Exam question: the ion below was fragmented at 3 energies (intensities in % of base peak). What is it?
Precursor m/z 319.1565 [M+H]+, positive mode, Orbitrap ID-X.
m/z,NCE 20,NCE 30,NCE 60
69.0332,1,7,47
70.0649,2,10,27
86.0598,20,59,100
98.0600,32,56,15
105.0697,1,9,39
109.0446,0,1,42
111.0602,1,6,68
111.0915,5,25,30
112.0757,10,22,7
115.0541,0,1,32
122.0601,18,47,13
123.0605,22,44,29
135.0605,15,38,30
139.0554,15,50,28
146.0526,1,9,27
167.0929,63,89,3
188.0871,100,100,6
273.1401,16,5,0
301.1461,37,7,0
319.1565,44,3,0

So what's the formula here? C16H19FN4O2. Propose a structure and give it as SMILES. Cc1cc(F)ccc1C(O)Cn1cc(CN2CCCC2=O)nn1.
